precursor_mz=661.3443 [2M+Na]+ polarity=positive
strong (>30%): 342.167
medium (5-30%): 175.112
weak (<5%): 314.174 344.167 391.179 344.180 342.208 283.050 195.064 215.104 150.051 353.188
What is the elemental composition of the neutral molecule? C18H25NO4. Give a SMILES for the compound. CC(C)(C)Cc1ccccc1C(=O)N1CCOC(C)(C(=O)O)C1. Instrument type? Bruker timsTOF Pro 2. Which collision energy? 60 eV. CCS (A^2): 253.5.
